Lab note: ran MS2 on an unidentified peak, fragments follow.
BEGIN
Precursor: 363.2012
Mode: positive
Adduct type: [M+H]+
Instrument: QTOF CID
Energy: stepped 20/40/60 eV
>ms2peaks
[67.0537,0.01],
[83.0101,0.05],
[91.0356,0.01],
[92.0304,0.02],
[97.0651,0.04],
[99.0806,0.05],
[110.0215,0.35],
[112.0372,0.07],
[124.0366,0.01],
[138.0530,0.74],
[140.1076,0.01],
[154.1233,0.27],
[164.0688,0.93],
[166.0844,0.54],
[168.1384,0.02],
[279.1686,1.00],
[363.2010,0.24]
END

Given [M+H]+, one obtains M = 363.2012 - 1.0073 = 362.1939 Da.
Taking C16H25F3N4O2 from the 45 candidates at 10 ppm (+2.7 ppm error, RDBE 5).
Peak-by-peak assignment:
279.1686 C13H22F3N2O+, loss of C3H4N2O
166.0844 C7H11F3N+, loss of C9H15N3O2
164.0688 C7H9F3N+, loss of C9H17N3O2
138.0530 C5H7F3N+, loss of C11H19N3O2
110.0215 C3H3F3N+, loss of C13H23N3O2
These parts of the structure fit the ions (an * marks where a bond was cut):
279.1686 *C(NC1CCN(CC(F)(F)F)CC1)C1CCOCC1
166.0844 *C1CCN(CC(F)(F)F)CC1
164.0688 *C1CCN(CC(F)(F)F)CC1
Assigned: N-[(3-methyl-1,2,4-oxadiazol-5-yl)(oxan-4-yl)methyl]-1-(2,2,2-trifluoroethyl)piperidin-4-amine / C16H25F3N4O2 / Cc1noc(C(NC2CCN(CC(F)(F)F)CC2)C2CCOCC2)n1
Spatial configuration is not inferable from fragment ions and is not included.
